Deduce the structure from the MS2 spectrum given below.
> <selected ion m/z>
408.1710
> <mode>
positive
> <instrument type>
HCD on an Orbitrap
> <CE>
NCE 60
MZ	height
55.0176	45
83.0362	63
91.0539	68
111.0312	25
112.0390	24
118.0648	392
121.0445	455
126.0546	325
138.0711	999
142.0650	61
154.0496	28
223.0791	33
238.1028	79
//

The [M+H]+ assignment implies a neutral mass of 408.1710 - 1.0073 = 407.1637 Da.
Accurate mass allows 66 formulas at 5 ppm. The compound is C23H22FN3O3 (-2.0 ppm, 14 rings plus double bonds).
Working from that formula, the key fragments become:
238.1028 C16H13FN+, loss of C7H10N2O3
138.0711 C8H9FN+, loss of C15H14N2O3
126.0546 C6H8NO2+, loss of C17H15FN2O
121.0445 C8H6F+, loss of C15H17N3O3
118.0648 C8H8N+, loss of C15H15FN2O3
91.0539 C7H7+, loss of C16H16FN3O3; benzyl/tropylium
83.0362 C4H5NO+, loss of C19H18FN2O2
Suggested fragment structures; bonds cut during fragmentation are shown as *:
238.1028 *CC(c1ccc(F)cc1)c1c[nH]c2ccccc12
138.0711 *NCC(*)c1ccc(F)cc1
126.0546 *CCc1cc(OC)no1
121.0445 *CC(*)c1ccc(F)cc1
Which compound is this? N-[2-(4-fluorophenyl)-2-(1H-indol-3-yl)ethyl]-3-(3-methoxy-1,2-oxazol-5-yl)propanamide, C23H22FN3O3, SMILES COc1cc(CCC(=O)NCC(c2ccc(F)cc2)c2c[nH]c3ccccc23)on1.
